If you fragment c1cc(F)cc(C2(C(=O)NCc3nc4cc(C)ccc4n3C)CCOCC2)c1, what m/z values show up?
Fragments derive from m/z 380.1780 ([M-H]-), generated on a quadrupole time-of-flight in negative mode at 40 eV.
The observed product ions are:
Mz: 179.087, int: 1.000
Mz: 177.072, int: 0.331
Mz: 175.056, int: 0.023
Mz: 159.061, int: 0.036
Mz: 149.077, int: 0.093
Mz: 148.032, int: 0.020
Mz: 147.062, int: 0.037
Mz: 135.062, int: 0.044
Mz: 121.045, int: 0.035
CCS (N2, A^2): 194.1
